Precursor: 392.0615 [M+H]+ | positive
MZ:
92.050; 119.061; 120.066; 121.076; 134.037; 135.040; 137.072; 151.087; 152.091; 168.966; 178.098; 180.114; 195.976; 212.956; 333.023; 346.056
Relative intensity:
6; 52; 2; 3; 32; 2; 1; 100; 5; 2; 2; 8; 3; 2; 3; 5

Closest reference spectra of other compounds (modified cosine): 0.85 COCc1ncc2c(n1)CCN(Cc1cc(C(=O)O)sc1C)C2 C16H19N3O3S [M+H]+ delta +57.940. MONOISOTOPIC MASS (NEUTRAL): 391.0532. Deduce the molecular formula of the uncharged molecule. C17H18BrN3O3. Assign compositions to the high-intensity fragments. 346.056 C16H17BrN3O+; 180.114 C9H14N3O+; 151.087 C8H11N2O+; 121.076 C7H9N2+; 119.061 C7H7N2+. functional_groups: carboxylic acid; methoxy; tertiary amine; benzene ring; pyrimidine; aryl bromide. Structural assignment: COCc1ncc2c(n1)CCN(C(C(=O)O)c1cccc(Br)c1)C2. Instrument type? Bruker timsTOF Pro 2. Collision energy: 40 eV. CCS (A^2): 187.7.
